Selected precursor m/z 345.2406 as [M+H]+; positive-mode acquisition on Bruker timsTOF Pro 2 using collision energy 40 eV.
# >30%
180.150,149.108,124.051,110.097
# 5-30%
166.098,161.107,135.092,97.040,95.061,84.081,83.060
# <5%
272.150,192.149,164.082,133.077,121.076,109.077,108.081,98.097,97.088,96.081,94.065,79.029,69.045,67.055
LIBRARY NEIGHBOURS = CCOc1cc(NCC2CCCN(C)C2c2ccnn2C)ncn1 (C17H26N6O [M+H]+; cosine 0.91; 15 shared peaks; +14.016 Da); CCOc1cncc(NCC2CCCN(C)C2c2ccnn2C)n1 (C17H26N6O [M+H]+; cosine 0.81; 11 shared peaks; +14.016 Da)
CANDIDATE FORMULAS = C18H28N6O (+2.5 ppm), C22H32O3 (-5.3 ppm), C13H28F4N6 (+6.3 ppm); 17 CHNOPSFCl formulas within 10 ppm
FORMULA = C18H28N6O
SMILES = CC(C)Oc1nccnc1NCC1CCCN(C)C1c1ccnn1C
